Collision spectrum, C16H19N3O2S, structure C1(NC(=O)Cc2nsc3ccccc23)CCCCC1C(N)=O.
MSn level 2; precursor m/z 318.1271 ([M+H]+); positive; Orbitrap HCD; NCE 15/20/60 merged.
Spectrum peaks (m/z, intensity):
30-100%: 81.0695	109.0647	301.1007. 5-30%: 79.0539	121.0104	148.0214	175.0325	176.0166	193.0430. 0-5%: 53.0383	126.0911	166.0322	318.1272.
